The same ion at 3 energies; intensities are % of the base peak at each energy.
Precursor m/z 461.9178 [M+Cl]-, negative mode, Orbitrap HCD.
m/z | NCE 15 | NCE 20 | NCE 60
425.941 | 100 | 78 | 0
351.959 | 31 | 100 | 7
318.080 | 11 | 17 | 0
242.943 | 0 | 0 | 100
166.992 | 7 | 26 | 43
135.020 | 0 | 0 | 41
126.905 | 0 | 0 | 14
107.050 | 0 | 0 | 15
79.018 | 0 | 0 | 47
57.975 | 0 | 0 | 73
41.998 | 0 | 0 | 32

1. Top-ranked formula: C14H10IN3O3S
2. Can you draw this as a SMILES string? O=C(CSc1nnc(-c2ccco2)o1)Nc1ccc(I)cc1
